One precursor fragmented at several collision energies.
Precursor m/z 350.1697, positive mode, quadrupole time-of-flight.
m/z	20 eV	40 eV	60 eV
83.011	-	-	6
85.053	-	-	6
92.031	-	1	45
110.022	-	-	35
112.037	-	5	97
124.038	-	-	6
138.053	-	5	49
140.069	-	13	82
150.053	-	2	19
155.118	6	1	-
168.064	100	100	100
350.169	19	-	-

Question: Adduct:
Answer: [M+H]+
Question: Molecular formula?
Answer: C15H22F3N3O3
Question: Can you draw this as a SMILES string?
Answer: Cc1noc(C)c1C(C)CNC(=O)C1COCCN1CC(F)(F)F
